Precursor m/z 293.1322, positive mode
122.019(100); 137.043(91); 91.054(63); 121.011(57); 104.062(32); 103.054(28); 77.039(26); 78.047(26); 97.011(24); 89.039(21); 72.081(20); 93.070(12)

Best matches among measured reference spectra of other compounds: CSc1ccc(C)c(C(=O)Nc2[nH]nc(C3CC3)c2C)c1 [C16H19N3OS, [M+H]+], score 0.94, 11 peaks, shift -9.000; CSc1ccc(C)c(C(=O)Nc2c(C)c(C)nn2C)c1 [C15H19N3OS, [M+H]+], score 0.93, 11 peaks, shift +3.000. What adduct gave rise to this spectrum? [M+H]+. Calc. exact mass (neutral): 292.1245. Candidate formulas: C15H20N2O2S (+1.3 ppm), C14H22ClFO3 (+2.6 ppm), C8H20F3N4O2P (-9.2 ppm); 30 CHNOPSFCl formulas within 10 ppm. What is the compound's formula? C15H20N2O2S. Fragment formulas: 137.043 C8H9S+; 122.019 C7H6S+; 91.054 C7H7+. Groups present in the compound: amide; thioether; benzene ring; pyrrolidine. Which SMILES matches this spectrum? CSc1ccc(C)c(C(=O)NCC(=O)N2CCCC2)c1. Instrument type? Bruker timsTOF Pro 2. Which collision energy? 60 eV. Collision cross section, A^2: 174.2.
